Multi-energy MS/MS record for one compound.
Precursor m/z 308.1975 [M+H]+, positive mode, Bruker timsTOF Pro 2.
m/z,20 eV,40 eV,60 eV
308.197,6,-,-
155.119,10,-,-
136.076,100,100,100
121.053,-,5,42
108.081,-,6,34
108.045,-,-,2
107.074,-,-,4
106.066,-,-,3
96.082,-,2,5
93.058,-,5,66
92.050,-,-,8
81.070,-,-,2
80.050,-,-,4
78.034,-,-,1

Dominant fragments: 155.119 C8H15N2O+; 136.076 C8H10NO+; 121.053 C7H7NO+; 108.081 C7H10N+; 93.058 C6H7N+. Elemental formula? C16H25N3O3. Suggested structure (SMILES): CCc1c(C(=O)N2CCCC(O)(CC(=O)NC)C2)ccn1C.
